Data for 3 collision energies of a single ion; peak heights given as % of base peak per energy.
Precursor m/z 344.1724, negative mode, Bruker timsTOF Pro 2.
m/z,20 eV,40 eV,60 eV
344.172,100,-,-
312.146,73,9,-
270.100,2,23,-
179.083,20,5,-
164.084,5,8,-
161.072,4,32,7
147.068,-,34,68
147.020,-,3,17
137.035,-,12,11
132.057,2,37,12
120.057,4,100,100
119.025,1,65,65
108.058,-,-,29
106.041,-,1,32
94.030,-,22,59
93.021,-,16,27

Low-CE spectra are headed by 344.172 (C17H22N5O3-); high-CE spectra are headed by 120.057 (C6H6N3-).
Adduct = [M-H]-
Fragments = 312.146 C16H18N5O2-, 270.100 C13H12N5O2-, 179.083 C9H11N2O2-, 161.072 C9H9N2O-, 137.035 C6H5N2O2-, 132.057 C7H6N3-, 120.057 C6H6N3-, 119.025 C6H3N2O-
Formula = C17H23N5O3
Smiles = COC1CC(c2nc(C)n[nH]2)N(C(=O)c2ccnc(OC(C)C)c2)C1
